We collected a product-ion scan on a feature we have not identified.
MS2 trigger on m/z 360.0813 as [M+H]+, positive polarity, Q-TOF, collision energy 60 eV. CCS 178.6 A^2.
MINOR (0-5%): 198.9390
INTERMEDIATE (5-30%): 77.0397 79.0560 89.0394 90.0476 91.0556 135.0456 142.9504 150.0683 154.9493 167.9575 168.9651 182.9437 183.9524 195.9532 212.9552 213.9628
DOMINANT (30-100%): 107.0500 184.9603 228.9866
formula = C15H22BrNO4
smiles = COc1cc(Br)c(CNCC2(O)CCOCC2)cc1OC
name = 4-({[(2-bromo-4,5-dimethoxyphenyl)methyl]amino}methyl)oxan-4-ol
